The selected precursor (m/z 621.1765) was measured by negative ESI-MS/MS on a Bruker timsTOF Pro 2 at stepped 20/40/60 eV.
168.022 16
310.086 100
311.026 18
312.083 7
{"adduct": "[2M-H]-", "neutral_mass": "311.0924", "formula": "C15H18ClNO4", "precursor_ion": "C30H35Cl2N2O8-", "fragments": "310.086 C15H17ClNO4-, 168.022 C8H7ClNO-", "groups": "carboxylic acid, amide, benzene ring, aryl chloride", "smiles": "Cc1c(Cl)cccc1C(=O)NCC1(C(=O)O)CCOCC1"}
